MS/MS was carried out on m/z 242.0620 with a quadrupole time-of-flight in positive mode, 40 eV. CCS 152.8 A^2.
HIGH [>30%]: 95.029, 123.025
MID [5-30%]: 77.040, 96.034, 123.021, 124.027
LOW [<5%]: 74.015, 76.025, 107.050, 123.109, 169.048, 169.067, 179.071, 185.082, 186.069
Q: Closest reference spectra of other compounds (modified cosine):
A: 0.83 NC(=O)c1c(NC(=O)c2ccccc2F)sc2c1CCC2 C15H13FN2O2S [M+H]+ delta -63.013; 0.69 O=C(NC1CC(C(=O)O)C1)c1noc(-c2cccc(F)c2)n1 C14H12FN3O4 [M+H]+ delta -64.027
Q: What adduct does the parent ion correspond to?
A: [M+H-H2O]+
Q: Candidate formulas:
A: C11H11F2NO4 (-1.3 ppm), C14H10FNO3 (+3.2 ppm), C7H18NO5PS (+3.7 ppm), C11H15Cl2N3 (+3.8 ppm); 29 CHNOPSFCl formulas within 10 ppm
Q: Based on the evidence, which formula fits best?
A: C14H10FNO3
Q: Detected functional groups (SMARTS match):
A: carboxylic acid, amide, benzene ring, aryl fluoride
Q: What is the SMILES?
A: O=C(O)c1cccc(NC(=O)c2ccc(F)cc2)c1
Q: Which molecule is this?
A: 3-(4-fluorobenzamido)benzoic acid
